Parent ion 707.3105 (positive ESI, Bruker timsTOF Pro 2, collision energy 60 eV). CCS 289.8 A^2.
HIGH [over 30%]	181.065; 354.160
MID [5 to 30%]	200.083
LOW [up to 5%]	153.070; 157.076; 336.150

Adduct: [2M+H]+
Neutral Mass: 353.1528
Formula: C23H19N3O
Precursor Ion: C46H39N6O2+
Fragments: 354.160 C23H20N3O+, 200.083 C11H10N3O+, 181.065 C13H9O+
Smiles: c1cc(C(=O)Nc2c(C)n[nH]c2-c2ccccc2)ccc1-c1ccccc1
